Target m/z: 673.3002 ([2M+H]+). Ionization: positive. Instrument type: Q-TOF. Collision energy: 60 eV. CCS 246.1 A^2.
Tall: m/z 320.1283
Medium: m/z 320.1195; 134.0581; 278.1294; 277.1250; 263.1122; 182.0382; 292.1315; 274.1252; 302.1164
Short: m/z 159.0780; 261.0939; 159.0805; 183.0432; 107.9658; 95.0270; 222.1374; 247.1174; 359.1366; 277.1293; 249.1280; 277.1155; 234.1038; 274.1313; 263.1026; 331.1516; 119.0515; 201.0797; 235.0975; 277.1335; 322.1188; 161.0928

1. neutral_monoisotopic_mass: 336.1474
2. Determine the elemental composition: C20H20N2O3
3. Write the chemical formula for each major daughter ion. 320.1283 C20H18NO3+, 277.1250 C19H17O2+, 134.0581 C8H8NO+
4. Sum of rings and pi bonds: 12
5. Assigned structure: Cc1ccc2c(CC(=O)NCc3cccc(C(N)=O)c3)coc2c1C
